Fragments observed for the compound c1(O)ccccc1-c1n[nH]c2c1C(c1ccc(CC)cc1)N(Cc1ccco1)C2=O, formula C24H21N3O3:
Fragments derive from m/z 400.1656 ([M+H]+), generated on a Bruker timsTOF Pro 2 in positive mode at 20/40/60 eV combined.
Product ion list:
400.1663 10
382.1556 5
332.1414 100
305.1286 5
303.1136 19
289.1043 3
276.0928 6
184.0764 3
160.0766 4
120.0449 3
119.0860 31
81.0337 7
CCS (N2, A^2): 196.6
